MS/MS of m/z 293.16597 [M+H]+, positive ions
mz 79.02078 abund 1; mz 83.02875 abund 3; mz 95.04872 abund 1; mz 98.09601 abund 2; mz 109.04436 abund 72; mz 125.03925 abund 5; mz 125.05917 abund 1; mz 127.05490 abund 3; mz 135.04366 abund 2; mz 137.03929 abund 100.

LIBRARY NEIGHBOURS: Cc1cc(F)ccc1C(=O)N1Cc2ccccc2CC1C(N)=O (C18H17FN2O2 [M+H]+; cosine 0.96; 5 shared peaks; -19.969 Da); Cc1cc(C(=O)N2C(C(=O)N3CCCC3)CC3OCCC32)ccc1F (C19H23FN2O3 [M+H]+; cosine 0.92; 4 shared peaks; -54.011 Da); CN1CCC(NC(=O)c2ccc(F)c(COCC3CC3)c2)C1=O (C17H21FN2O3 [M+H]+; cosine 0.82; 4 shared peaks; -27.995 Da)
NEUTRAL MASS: 292.1587
CANDIDATE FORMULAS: C16H21FN2O2 (0.0 ppm), C17H25O2P (-1.8 ppm), C18H25ClO (-2.4 ppm), C11H22ClFN6 (+2.9 ppm), C19H20N2O (+3.9 ppm); 8 CHNOPSFCl formulas within 5 ppm
FORMULA: C16H21FN2O2
FRAGMENTS: 137.03929 C8H6FO+; 125.03925 C7H6FO+; 109.04436 C7H6F+
SMILES: N(CC1CCN(C(=O)c2ccc(F)cc2C)CC1)C(C)=O
INSTRUMENT: Orbitrap ID-X
COLLISION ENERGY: 60% (normalized)
